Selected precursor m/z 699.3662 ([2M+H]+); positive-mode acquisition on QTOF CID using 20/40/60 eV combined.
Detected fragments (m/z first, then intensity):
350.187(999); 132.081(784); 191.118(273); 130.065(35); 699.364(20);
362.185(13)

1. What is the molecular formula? C21H23N3O2
2. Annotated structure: CC(=O)N1CCCc2cc(NC(=O)C3Cc4ccccc4CN3)ccc21
